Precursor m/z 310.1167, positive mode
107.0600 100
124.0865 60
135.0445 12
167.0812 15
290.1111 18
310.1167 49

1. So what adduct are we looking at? [M+H]+
2. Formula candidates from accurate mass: C15H14F3N3O (+1.7 ppm), C12H15F4N3O2 (-2.0 ppm), C14H25Cl2NS (+3.1 ppm), C13H19F3NO2P (-3.6 ppm), C9H19N5O5S (-4.1 ppm); 19 CHNOPSFCl formulas within 5 ppm
3. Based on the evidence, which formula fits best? C15H14F3N3O
4. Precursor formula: C15H15F3N3O+
5. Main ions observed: 290.1111 C15H14F2N3O+, 124.0865 C6H10N3+, 107.0600 C6H7N2+
6. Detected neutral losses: FH (hydrogen fluoride) to 290.1111
7. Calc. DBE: 9
8. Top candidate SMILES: O=C(Cc1cccc(C(F)(F)F)c1)N1CCc2nc[nH]c2C1
9. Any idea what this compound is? 1-{1H,4H,5H,6H,7H-IMIDAZO[4,5-C]PYRIDIN-5-YL}-2-[3-(TRIFLUOROMETHYL)PHENYL]ETHAN-1-ONE
10. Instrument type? Orbitrap ID-X
11. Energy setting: NCE 30
